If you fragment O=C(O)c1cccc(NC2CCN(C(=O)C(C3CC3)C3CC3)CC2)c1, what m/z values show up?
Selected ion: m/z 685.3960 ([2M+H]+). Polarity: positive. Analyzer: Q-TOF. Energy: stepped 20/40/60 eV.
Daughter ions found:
HIGH at m/z 343.2032 [C20H27N2O3+].
MID at m/z 84.0805 [C5H10N+] 219.0770 [C11H11N2O3+] 247.1084 [C13H15N2O3+].
LOW at m/z 95.0868 [C7H11+] 202.0872 [C12H12NO2+] 206.1536 [C13H20NO+] 221.1283 [C12H17N2O2+].
Collision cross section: 252.2
